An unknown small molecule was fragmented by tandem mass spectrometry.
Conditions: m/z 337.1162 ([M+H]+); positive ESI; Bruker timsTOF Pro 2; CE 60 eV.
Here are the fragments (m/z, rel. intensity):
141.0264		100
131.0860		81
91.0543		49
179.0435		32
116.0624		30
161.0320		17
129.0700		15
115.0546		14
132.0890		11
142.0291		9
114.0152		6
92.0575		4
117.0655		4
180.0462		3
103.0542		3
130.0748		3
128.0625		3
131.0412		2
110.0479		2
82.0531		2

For [M+H]+ the neutral molecule weighs 337.1162 - 1.0073 = 336.1089.
Of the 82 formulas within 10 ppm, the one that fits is C17H15F3N2O2 (+1.1 ppm, RDBE 10).
Key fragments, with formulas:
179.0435 C6H6F3N2O+, loss of C11H10O
161.0320 C6H4F3N2+, loss of C11H12O2
141.0264 C6H3F2N2+, loss of C11H13FO2
131.0860 C10H11+, loss of C7H5F3N2O2
129.0700 C10H9+, loss of C7H7F3N2O2
116.0624 C9H8+, loss of C8H8F3N2O2
91.0543 C7H7+, loss of C10H9F3N2O2; benzyl/tropylium
Likely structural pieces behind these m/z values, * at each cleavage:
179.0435 *Nc1cc(C(F)(F)F)c[nH]c1=O
131.0860 *Cc1ccc2c(c1)CCC2
129.0700 *Cc1ccc2c(c1)CCC2
116.0624 *c1ccc2c(c1)CCC2
Taken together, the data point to O=C(Cc1ccc2c(c1)CCC2)Nc1cc(C(F)(F)F)c[nH]c1=O (C17H15F3N2O2).
